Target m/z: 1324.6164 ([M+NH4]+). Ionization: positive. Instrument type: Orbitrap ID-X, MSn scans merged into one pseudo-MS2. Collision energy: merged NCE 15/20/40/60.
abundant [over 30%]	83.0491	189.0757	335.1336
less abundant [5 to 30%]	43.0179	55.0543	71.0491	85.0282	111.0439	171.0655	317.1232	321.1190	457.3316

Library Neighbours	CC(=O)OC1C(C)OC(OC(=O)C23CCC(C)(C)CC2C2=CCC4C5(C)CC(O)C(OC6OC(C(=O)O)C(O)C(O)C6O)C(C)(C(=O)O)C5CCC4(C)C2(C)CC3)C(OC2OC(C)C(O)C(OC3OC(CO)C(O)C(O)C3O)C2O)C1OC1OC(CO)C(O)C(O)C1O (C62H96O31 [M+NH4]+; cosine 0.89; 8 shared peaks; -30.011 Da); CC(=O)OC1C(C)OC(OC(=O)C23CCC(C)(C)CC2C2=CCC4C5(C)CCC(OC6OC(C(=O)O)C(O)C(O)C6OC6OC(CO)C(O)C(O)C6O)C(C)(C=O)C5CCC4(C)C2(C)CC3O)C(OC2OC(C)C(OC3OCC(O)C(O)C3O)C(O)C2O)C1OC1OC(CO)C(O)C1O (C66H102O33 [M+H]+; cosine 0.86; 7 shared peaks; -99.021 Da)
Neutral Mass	1306.5830
Formula	C61H94O30
Fragments	335.1336 C14H23O9+, 317.1232 C14H21O8+, 189.0757 C8H13O5+, 83.0491 C5H7O+, 43.0179 C2H3O+
Class	Prenol lipids / Terpene glycosides
Smiles	CC(=O)OC1C(C)OC(OC(=O)C23CCC(C)(C)CC2C2=CCC4C5(C)CC(O)C(OC6OC(C(=O)O)C(O)C(O)C6O)C(C)(C(=O)O)C5CCC4(C)C2(C)CC3)C(OC2OC(C)C(O)C(OC3OC(CO)C(O)C(O)C3O)C2O)C1OC1OCC(O)(CO)C1O
Name	Herniariasaponin 7
